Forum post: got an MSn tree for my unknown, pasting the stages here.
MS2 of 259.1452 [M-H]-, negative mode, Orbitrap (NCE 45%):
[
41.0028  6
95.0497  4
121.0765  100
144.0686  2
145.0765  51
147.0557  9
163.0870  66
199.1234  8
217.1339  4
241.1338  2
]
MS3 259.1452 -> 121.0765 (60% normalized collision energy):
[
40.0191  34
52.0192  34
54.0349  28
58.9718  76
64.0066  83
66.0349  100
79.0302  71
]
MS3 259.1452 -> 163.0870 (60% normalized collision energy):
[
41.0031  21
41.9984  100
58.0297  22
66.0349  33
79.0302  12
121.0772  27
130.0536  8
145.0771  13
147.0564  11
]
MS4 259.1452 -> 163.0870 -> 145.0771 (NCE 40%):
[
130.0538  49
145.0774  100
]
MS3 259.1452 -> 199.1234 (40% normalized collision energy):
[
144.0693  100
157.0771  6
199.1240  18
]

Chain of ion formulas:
C15H19N2O2- -(C8H10O2)-> C7H9N2-
C15H19N2O2- -(C6H8O)-> C9H11N2O- -(H2O)-> C9H9N2-
C15H19N2O2- -(C2H4O2)-> C13H15N2-
Question: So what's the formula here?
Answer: C15H20N2O2
Question: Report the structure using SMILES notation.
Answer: CC(=O)Nc1cccc(NC(=O)C2CC2(C)C)c1C
